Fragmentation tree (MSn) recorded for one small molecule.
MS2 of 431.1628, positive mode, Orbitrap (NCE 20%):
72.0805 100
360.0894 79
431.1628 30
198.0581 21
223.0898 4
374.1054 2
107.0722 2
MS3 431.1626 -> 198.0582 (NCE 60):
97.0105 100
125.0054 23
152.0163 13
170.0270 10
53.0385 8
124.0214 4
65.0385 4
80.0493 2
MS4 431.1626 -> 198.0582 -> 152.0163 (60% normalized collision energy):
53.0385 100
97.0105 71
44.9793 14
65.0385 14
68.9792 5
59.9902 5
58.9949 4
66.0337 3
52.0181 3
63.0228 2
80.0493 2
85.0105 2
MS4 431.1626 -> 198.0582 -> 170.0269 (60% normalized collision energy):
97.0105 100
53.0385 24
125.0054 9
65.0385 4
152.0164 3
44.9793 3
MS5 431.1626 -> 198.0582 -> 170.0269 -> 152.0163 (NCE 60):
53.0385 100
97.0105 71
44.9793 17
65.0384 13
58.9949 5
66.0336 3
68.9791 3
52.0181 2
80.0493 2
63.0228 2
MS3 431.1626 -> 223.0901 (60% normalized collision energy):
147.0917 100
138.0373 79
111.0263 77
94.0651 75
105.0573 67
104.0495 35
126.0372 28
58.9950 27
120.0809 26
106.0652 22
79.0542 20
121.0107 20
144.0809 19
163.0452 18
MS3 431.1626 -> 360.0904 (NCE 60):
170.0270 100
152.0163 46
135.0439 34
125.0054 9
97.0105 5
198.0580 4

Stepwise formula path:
C22H27N2O5S+ -(C13H15NO3)-> C9H12NO2S+ -(C2H6O)-> C7H6NOS+
C22H27N2O5S+ -(C13H15NO3)-> C9H12NO2S+ -(C2H4)-> C7H8NO2S+ -(H2O)-> C7H6NOS+
C22H27N2O5S+ -(C11H12O4)-> C11H15N2OS+
C22H27N2O5S+ -(C4H9N)-> C18H18NO5S+
{"adduct": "[M+H]+", "formula": "C22H26N2O5S", "smiles": "c12cc(CC(=O)Nc3sc4c(c3C(=O)OCC)CCN(C(C)C)C4)ccc1OCO2"}
